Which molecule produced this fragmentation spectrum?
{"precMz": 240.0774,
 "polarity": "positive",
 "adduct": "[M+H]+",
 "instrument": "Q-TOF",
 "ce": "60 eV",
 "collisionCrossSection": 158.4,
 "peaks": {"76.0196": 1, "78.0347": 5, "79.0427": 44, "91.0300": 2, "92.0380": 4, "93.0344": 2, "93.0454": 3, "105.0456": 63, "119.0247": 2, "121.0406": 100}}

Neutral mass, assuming [M+H]+: 240.0774 - 1.0073 = 239.0701 Da.
14 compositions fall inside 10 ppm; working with C13H9N3O2 (+2.7 ppm; RDBE 11).
Going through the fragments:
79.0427 C5H5N+, loss of C8H5N2O2
78.0347 C5H4N+, loss of C8H6N2O2
Pretty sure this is 3-[3-(pyridin-4-yl)-1,2,4-oxadiazol-5-yl]phenol, C13H9N3O2, SMILES c1(-c2noc(-c3cccc(O)c3)n2)ccncc1.
